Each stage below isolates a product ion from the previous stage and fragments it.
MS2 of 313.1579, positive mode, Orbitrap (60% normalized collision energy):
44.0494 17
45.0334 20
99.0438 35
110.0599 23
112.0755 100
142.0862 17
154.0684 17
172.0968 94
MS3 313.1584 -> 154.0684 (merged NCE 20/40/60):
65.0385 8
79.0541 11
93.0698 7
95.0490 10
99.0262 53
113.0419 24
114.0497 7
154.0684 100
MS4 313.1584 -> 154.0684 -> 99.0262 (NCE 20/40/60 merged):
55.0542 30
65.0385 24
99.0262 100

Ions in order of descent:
C15H25N2O3S+ -(C7H13NO3)-> C8H12NS+ -(C3H5N)-> C5H7S+
1. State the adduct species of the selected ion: [M+H]+
2. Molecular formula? C15H24N2O3S
3. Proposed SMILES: CC(C)(C)c1csc(CN2CCC(OC)(C(=O)O)CC2)n1
